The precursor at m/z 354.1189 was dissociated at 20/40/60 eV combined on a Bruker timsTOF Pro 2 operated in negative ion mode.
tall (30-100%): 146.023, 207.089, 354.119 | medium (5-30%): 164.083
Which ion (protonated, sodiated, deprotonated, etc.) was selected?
[M-H]-
Neutral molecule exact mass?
355.1256
Anyone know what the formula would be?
C15H16F3N5O2
Unsaturation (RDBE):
9
Groups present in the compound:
amide, methoxy, pyridine, trifluoromethyl
Report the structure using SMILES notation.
COCc1nc2n(n1)CC(NC(=O)c1cccnc1C(F)(F)F)CC2
